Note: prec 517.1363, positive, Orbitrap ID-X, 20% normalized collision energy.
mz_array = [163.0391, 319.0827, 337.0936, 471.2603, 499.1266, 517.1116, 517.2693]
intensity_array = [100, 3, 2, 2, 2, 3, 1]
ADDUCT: [M+H]+
CANDIDATE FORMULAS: C23H20F3N6O3P (+0.7 ppm), C25H24O12 (+4.4 ppm), C19H37Cl2F2O3PS2 (+4.5 ppm); 284 CHNOPSFCl formulas within 5 ppm
FORMULA: C25H24O12
